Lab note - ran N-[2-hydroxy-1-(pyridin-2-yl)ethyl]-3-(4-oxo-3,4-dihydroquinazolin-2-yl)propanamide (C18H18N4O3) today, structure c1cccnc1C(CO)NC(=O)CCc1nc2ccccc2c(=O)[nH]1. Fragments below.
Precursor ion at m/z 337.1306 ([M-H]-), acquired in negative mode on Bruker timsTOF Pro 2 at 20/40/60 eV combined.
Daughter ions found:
high, over 30%: 337.1306, 307.1200, 199.0512, 171.0566 | mid, 5 to 30%: 319.1195, 173.0716, 158.0485
